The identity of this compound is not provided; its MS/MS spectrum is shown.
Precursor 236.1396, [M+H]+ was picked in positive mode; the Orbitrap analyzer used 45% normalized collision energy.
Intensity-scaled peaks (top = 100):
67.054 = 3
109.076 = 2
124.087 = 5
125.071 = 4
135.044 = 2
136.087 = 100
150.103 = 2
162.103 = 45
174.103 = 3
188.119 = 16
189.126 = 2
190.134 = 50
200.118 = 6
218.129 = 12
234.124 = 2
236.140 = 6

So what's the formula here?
C12H17N3O2
Any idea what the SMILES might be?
Cc1cc(C)nc(N2CCC(C(=O)O)CC2)n1
